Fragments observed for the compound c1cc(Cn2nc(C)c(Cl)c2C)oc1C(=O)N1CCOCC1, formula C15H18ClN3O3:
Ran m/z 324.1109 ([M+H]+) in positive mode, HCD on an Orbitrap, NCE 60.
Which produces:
81.033: 100 C5H5O+; 166.086: 33 C9H12NO2+; 53.038: 5 C4H5+; 54.034: 4 C3H4N+; 45.033: 4 C2H5O+; 122.060: 4 C7H8NO+; 70.028: 3 C3H4NO+; 84.044: 3 C4H6NO+; 67.054: 3 C5H7+; 194.081: 3 C10H12NO3+; 86.060: 2 C4H8NO+; 95.049: 2
